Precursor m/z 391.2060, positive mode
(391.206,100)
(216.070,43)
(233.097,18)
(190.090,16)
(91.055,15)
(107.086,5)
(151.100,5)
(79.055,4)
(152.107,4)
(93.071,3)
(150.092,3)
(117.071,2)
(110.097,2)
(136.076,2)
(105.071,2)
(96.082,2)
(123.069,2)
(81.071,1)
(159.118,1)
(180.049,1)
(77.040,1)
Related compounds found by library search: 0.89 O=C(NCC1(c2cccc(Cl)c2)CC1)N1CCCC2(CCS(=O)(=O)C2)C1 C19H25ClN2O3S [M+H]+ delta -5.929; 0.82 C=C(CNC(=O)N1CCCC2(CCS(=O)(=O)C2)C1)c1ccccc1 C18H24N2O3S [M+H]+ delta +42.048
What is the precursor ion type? [M+H]+
State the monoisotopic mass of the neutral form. 390.1977
Candidate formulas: C21H30N2O3S (+2.6 ppm), C11H28F2N8O3S (+3.6 ppm), C19H32FO5P (+4.1 ppm), C17H34Cl2F2N2O (-7.4 ppm), C12H29F2N6O4P (+8.0 ppm); 80 CHNOPSFCl formulas within 10 ppm
Predicted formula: C21H30N2O3S
The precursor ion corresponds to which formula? C21H31N2O3S+
Lost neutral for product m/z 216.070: C12H17N
Hallmark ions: 91.055 = benzyl/tropylium
DBE: 8
Substructure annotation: sulfone, urea, benzene ring, piperidine
Resolved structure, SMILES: O=C(NC1CCC(c2ccccc2)CC1)N1CCCC2(CCS(=O)(=O)C2)C1
Instrument: Bruker timsTOF Pro 2
Energy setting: 20/40/60 eV combined
Collision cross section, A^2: 201.0
